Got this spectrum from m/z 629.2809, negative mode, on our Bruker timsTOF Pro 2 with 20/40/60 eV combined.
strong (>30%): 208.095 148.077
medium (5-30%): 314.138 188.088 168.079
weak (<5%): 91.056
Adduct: [2M-H]-
Formula: C16H20F3NO2
Smiles: CN(Cc1ccc(O)cc1)C(=O)C1CCCCC1C(F)(F)F
